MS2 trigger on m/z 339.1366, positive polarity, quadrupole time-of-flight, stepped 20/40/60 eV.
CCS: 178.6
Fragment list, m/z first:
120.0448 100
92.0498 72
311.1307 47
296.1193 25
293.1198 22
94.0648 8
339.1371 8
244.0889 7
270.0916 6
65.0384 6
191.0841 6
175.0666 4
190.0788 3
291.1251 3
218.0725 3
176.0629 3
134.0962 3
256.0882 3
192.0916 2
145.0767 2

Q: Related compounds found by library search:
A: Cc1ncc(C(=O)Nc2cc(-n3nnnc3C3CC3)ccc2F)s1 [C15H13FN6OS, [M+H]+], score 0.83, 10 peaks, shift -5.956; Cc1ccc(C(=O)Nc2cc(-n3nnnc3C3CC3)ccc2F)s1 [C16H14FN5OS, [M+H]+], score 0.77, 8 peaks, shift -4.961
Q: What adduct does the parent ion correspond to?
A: [M+H]+
Q: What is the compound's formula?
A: C17H15FN6O
Q: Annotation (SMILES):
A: Cc1ccc(C(=O)Nc2cc(-n3nnnc3C3CC3)ccc2F)cn1
Q: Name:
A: N-[5-(5-cyclopropyl-1H-1,2,3,4-tetrazol-1-yl)-2-fluorophenyl]-6-methylpyridine-3-carboxamide
